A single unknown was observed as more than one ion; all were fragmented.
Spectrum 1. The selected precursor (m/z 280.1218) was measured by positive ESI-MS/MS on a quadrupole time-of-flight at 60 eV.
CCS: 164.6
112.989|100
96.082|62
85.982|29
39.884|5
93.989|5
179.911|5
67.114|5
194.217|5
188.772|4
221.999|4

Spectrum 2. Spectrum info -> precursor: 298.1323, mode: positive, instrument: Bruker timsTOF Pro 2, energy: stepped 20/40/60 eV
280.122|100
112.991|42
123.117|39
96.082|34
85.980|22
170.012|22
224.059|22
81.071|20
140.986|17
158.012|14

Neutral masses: 297.1251 from 280.1218 as [M+H-H2O]+; 297.1250 from 298.1323 as [M+H]+.
1. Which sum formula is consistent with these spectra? C14H20ClN3O2
2. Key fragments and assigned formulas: from the [M+H-H2O]+ precursor, 112.989 C4H2ClN2+; 96.082 C6H10N+
3. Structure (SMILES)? CC(C)CC1(CO)CCCN1C(=O)c1ncncc1Cl
